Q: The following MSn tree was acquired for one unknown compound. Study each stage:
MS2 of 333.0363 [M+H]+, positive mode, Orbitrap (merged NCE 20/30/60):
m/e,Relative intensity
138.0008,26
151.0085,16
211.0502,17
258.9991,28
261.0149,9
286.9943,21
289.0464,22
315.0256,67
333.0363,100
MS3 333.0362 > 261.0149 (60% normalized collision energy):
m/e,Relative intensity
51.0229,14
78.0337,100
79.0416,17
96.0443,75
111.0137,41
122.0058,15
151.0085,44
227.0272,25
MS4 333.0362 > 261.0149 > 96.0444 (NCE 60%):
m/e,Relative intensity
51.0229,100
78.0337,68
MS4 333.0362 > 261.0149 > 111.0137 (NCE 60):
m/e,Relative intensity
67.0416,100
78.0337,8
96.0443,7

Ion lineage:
C15H13N2O3S2+ -(C3H4O2)-> C12H9N2OS2+ -(C7H3NS2)-> C5H6NO+
C15H13N2O3S2+ -(C3H4O2)-> C12H9N2OS2+ -(C7H4NOS)-> C5H5NS+
Candidate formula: C15H12N2O3S2
SMILES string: CCOc1ccc2nc(Sc3ncccc3C(=O)O)sc2c1
